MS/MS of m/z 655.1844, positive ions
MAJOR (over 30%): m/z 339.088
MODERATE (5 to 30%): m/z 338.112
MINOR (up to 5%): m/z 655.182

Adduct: [2M+Na]+
Formula: C15H13FN4O3
Instrument: Bruker timsTOF Pro 2
Collision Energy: 20/40/60 eV combined
Ccs: 283.6
